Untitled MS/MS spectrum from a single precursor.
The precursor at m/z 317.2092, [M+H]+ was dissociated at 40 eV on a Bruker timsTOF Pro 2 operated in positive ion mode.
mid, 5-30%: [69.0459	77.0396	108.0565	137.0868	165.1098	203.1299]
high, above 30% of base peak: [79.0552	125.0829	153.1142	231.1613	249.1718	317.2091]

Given [M+H]+, one obtains M = 317.2092 - 1.0073 = 316.2019 Da.
A 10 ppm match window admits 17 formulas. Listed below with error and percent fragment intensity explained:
C13H25FN6O2 -1.2 ppm, 58%
C16H24N6O +2.4 ppm, 76%
C14H29N4O2P -2.8 ppm, 52%
C15H29ClN4O -3.4 ppm, 37%
C13H28N6OS -8.2 ppm, 43%
On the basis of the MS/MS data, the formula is C16H24N6O (+2.4 ppm; 8 rings and double bonds).
Diagnostic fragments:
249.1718 C13H21N4O+, loss of C3H4N2
231.1613 C13H19N4+, loss of C3H6N2O
153.1142 C7H13N4+, loss of C9H12N2O
125.0829 C5H9N4+, loss of C11H16N2O
79.0552 C6H7+, loss of C10H18N6O
Proposed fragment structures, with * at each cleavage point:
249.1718 *CC1CC(O)C(Nc2cc(C)nc(NCC)n2)C1
231.1613 *CC1CC(*)C(Nc2cc(C)nc(NCC)n2)C1
153.1142 *Nc1cc(C)nc(NCC)n1
125.0829 *Nc1cc(C)nc(N*)n1
What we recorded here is rac-(1R,2R)-2-{[2-(ethylamino)-6-methylpyrimidin-4-yl]amino}-4-[(1H-pyrazol-1-yl)methyl]cyclopentan-1-ol, with formula C16H24N6O and SMILES CCNc1nc(C)cc(NC2CC(Cn3cccn3)CC2O)n1.
